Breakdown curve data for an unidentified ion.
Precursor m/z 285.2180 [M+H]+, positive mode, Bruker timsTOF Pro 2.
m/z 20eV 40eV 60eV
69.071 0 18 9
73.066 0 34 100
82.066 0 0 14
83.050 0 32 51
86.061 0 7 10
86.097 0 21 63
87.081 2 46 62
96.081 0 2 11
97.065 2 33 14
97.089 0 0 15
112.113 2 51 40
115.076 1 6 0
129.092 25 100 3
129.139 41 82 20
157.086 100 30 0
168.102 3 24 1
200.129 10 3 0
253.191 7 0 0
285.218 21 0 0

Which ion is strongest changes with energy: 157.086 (C8H13O3+) at the low end, 73.066 (C4H9O+) at the high end.
Question: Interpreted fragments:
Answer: 200.129 C10H18NO3+; 168.102 C9H14NO2+; 157.086 C8H13O3+; 129.139 C7H17N2+; 129.092 C7H13O2+; 112.113 C7H14N+; 97.089 C6H11N+; 97.065 C6H9O+
Question: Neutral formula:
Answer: C15H28N2O3
Question: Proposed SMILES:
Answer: COC(=O)CC(C)(C)CC(=O)N1CCN(C)CC1(C)C
